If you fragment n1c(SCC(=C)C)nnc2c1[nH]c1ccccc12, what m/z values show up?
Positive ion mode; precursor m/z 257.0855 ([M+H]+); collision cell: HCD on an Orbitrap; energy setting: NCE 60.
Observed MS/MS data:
203.039:15[C9H7N4S+] 202.031:6[C9H6N4S+] 184.087:4 174.025:63 173.017:17 147.014:17 146.006:28 145.063:53 144.056:11 142.053:43 129.045:8 120.003:10 118.052:9 116.049:6 55.054:100[C4H7+] 53.038:8[C4H5+]
